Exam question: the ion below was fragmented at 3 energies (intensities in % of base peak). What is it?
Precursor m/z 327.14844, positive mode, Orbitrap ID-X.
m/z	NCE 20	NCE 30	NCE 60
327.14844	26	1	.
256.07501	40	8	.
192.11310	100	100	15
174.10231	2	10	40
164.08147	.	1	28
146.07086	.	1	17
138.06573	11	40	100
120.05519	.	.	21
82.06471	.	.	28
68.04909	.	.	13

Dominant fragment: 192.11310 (C10H14N3O+) at low energy, 138.06573 (C6H8N3O+) at high energy.
Determine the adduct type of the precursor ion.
[M+H]+
Composition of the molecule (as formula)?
C14H22N4O3S
Inferred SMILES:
O=S(=O)(C1CCN(c2nccc(CO)n2)CC1)N1CCCC1
